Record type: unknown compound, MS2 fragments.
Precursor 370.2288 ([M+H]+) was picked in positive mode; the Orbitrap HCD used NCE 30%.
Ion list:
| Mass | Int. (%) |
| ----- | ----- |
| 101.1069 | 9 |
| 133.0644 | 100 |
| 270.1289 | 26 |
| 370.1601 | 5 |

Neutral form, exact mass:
369.2216
Can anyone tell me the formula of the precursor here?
C22H29FN3O+
Going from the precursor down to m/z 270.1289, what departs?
C5H12N2
Predicted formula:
C22H28FN3O
How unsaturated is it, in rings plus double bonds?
10
Best-matching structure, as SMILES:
c1(F)ccc(C(CNC(=O)c2ccc(C)c(C)c2)N2CCN(C)CC2)cc1
